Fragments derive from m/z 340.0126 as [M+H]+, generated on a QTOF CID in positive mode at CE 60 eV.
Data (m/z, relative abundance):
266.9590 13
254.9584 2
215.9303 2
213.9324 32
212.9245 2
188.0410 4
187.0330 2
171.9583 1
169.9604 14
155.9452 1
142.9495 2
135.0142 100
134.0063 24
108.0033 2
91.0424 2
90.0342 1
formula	C13H14BrN3OS
smiles	CC(=O)N(C)CCc1nc(-c2ccc(Br)cn2)cs1
